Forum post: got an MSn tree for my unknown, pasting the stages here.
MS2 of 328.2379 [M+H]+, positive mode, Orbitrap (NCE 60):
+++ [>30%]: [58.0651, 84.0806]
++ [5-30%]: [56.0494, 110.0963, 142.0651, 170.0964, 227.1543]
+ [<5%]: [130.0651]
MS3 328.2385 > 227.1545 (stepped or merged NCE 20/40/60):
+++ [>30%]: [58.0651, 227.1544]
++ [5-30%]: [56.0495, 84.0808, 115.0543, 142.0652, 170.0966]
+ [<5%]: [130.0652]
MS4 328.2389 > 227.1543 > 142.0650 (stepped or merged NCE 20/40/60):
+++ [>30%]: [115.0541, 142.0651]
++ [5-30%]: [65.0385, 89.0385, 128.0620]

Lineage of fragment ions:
C20H30N3O+ -(C5H11NO)-> C15H19N2+ -(C5H11N)-> C10H8N+
From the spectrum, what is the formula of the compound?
C20H29N3O
Propose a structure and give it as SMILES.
CCC(C)NC(=O)C(C)N1CCC(c2c[nH]c3ccccc23)CC1
